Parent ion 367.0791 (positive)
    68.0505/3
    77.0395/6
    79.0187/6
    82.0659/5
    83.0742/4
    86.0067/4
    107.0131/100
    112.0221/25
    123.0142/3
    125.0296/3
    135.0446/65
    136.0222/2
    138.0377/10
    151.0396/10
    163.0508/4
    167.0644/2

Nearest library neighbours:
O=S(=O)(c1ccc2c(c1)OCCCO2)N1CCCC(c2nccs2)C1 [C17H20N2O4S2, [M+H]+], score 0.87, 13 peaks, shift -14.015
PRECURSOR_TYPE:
[M+H]+
Which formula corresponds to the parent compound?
C16H18N2O4S2
Any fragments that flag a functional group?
77.0395 = phenyl
Putative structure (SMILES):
O=S(=O)(c1ccc2c(c1)OCCO2)N1CCCC(c2nccs2)C1
MS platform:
Bruker timsTOF Pro 2
Which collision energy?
60 eV
